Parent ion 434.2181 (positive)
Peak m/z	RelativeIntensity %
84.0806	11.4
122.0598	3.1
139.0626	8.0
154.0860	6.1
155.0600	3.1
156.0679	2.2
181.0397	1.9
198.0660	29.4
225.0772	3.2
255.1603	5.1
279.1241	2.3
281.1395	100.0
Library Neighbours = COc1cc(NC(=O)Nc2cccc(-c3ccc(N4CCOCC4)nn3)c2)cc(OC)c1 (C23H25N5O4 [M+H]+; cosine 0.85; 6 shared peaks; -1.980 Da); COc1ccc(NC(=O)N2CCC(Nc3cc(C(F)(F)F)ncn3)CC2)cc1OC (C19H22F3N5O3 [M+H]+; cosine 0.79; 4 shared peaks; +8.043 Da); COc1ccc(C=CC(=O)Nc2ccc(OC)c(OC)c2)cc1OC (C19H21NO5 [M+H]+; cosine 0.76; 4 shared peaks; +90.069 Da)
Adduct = [M+H]+
Formula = C24H27N5O3
Precursor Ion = C24H28N5O3+
Smiles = COc1ccc(NC(=O)Nc2cccc(-c3ccc(N4CCCCC4)nn3)c2)c(OC)c1
Name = 3-(2,4-DIMETHOXYPHENYL)-1-{3-[6-(PIPERIDIN-1-YL)PYRIDAZIN-3-YL]PHENYL}UREA
Instrument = Orbitrap ID-X
Collision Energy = 60% (normalized)
